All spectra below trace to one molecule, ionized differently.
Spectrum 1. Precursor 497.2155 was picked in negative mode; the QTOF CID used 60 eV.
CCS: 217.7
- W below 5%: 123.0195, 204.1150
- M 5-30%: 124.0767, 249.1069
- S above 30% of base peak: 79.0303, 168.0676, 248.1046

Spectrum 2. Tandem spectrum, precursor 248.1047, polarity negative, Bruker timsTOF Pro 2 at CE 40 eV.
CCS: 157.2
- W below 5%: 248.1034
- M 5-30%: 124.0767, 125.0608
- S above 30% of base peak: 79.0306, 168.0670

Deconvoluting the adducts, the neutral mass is 249.1114 from 497.2155 as [2M-H]-; 249.1120 from 248.1047 as [M-H]-.
1. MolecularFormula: C12H15N3O3
2. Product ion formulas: from the [2M-H]- precursor, 248.1046 C12H14N3O3-, 204.1150 C11H14N3O-, 168.0676 C8H10NO3-, 124.0767 C7H10NO-, 79.0303 C4H3N2-
3. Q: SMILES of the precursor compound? C1CC(NC(=O)c2ccnnc2)CCC1C(=O)O
